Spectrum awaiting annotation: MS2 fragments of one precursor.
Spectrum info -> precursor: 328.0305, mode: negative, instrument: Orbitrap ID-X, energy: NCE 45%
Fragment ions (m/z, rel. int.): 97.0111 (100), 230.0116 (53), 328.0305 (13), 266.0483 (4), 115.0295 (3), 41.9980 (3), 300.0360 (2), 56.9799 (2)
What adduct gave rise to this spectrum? [M-H]-
Monoisotopic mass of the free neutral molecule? 329.0390
Precursor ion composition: C16H11ClN3OS-
What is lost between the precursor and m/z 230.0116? C5H6S
What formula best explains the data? C16H12ClN3OS
Does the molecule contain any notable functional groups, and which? amide, benzene ring, thiophene, pyrimidine, aryl chloride
Please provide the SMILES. Cc1ccc(C(=O)Nc2cnc(-c3cccc(Cl)c3)nc2)s1
